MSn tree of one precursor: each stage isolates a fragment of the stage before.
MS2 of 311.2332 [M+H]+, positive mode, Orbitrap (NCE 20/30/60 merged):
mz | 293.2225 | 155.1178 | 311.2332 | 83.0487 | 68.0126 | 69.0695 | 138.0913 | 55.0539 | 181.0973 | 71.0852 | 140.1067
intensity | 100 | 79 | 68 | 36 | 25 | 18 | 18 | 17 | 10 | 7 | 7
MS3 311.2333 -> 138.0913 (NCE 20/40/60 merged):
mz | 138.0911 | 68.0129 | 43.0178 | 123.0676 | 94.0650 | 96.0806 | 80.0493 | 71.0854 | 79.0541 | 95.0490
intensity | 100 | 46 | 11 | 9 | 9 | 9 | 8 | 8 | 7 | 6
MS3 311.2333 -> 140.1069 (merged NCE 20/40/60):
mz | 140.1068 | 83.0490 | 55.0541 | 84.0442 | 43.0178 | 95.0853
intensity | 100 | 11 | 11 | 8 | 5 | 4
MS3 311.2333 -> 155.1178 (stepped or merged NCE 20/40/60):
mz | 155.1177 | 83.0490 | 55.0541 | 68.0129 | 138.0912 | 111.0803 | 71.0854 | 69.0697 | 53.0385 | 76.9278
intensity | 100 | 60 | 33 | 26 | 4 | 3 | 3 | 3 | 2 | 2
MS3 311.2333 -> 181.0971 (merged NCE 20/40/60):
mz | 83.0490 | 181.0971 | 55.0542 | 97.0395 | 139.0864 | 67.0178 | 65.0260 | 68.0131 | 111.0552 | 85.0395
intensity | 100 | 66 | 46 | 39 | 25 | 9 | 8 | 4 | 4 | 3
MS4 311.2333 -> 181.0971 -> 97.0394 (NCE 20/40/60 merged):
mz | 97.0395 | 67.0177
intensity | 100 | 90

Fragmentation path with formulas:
C17H31N2O3+ -(C9H19NO2)-> C8H12NO+
C17H31N2O3+ -(C9H17NO2)-> C8H14NO+
C17H31N2O3+ -(C9H16O2)-> C8H15N2O+
C17H31N2O3+ -(C8H18O)-> C9H13N2O2+ -(C5H8O)-> C4H5N2O+
- Which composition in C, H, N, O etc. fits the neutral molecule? C17H30N2O3
- Resolved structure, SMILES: C(CC(=O)NNC1=CC(=O)CC(C)(C)C1)C(O)CCCCC
